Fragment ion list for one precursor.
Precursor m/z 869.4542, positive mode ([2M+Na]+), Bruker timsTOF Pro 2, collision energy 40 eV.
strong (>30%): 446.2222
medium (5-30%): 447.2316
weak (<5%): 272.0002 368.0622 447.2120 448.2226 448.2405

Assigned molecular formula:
C25H30FN3O2
Tentative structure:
Cc1cccc(F)c1CNC(=O)N1CCC(C(=O)N(Cc2ccccc2)C2CC2)CC1
